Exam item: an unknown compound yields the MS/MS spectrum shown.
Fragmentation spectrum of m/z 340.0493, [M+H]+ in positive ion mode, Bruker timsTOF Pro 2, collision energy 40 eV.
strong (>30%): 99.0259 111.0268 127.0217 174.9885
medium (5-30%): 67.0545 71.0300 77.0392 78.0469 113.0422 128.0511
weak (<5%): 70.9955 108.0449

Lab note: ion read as [M+H]+, so M = 340.0493 - 1.0073 = 339.0420 Da.
108 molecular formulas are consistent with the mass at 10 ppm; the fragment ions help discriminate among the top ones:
C13H11F2N5S2 -1.1 ppm, 100%
C11H14FNO8S -1.2 ppm, 100%
C12H7F2N5O5 +1.5 ppm, 100%
C9H8F3N5O6 -1.9 ppm, 100%
C12H15F2NO4S2 +2.9 ppm, 100%
The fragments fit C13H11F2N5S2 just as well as C12H15F2NO4S2, but the true formula is C12H15F2NO4S2 (+2.9 ppm, RDBE 5).
Working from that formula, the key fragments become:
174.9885 C6H7O2S2+, loss of C6H9F2NO2
128.0511 C6H7FNO+, loss of C6H9FO3S2
113.0422 C6H9S+, loss of C6H7F2NO4S
111.0268 C6H7S+, loss of C6H9F2NO4S
99.0259 C5H7S+, loss of C7H9F2NO4S
77.0392 C3H6FO+, loss of C9H10FNO3S2
71.0300 C4H4F+, loss of C8H12FNO4S2
Putative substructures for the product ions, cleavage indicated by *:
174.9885 *S(=O)(=O)c1sc(C)cc1C
113.0422 *c1sc(C)cc1C
111.0268 *c1sc(C)cc1C
Confirmed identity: 1-[(3,5-dimethylthiophen-2-yl)sulfonyl]-4,4-difluoropiperidine-3-carboxylic acid, C12H15F2NO4S2, Cc1cc(C)c(S(=O)(=O)N2CCC(F)(F)C(C(=O)O)C2)s1
